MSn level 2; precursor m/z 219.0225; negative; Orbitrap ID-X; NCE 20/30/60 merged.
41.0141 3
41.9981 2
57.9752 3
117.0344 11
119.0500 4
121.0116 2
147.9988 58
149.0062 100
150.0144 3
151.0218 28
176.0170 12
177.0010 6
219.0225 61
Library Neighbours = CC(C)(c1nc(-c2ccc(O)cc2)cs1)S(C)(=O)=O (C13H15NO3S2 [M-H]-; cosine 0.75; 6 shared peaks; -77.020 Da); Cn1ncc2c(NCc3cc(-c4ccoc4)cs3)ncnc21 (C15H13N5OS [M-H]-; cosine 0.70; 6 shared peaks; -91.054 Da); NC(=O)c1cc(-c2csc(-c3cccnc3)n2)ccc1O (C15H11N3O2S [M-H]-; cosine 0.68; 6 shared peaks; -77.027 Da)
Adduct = [M-H]-
Formula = C10H8N2O2S
Fragments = 177.0010 C9H5O2S-; 176.0170 C9H6NOS-; 151.0218 C8H7OS-; 149.0062 C8H5OS-; 147.9988 C8H4OS-; 119.0500 C8H7O-; 117.0344 C8H5O-
Rdbe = 8
Class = Benzenoids > Phenols > 1-hydroxy-2-unsubstituted benzenoids
Groups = phenol, thioether, benzene ring
Name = Z-5-(4-Hydroxybenzylidene)-2-imino-1,3-thiazolidin-4-one
Smiles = NC1=NC(=O)C(=Cc2ccc(O)cc2)S1
